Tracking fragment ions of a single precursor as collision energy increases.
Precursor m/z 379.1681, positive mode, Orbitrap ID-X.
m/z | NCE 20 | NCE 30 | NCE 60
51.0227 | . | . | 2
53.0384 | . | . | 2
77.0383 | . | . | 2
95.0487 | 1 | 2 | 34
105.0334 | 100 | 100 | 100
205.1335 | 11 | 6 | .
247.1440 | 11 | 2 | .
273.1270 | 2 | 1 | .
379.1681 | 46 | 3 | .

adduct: [M+H]+
formula: C19H26N2O4S
smiles: C(=O)(c1ccccc1)N1CCCN(C(=O)CS(=O)(=O)C2CCCC2)CC1
name: 1-(4-benzoyl-1,4-diazepan-1-yl)-2-(cyclopentanesulfonyl)ethan-1-one
